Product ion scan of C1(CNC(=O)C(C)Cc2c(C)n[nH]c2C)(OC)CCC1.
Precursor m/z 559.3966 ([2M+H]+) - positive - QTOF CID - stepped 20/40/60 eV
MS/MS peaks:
- big peaks: 109.076,248.176,280.202
- mid-size peaks: 84.081,165.103
- small peaks: 137.109,140.106
Collision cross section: 236.8
